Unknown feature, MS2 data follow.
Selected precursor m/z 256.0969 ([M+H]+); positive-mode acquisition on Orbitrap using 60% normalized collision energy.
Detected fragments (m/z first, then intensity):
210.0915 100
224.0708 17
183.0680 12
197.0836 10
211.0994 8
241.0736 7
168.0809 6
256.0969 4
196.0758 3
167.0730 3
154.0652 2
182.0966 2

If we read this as [M+H]+, the neutral should be 256.0969 - 1.0073 = 255.0896 Da.
12 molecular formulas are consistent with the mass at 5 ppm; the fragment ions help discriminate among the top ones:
C6H15FN5O3P -0.1 ppm, 100%
C15H13NO3 +0.3 ppm, 100%
C7H15ClFN5O2 -0.8 ppm, 85%
C9H14N5O2P +4.4 ppm, 21%
Parsimony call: C15H13NO3 (+0.3 ppm, RDBE 10) beats C6H15FN5O3P, which covers the fragments equally but needs more heteroatom kinds.
Key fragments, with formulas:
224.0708 C14H10NO2+, loss of CH4O
211.0994 C14H13NO+, loss of CHO2
210.0915 C14H12NO+, loss of formic acid (or H2O + CO) (CH2O2)
197.0836 C13H11NO+, loss of C2H3O2
183.0680 C12H9NO+, loss of C3H5O2
Top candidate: pranoprofen, C15H13NO3, SMILES CC(C(=O)O)c1ccc2c(c1)Cc1cccnc1O2
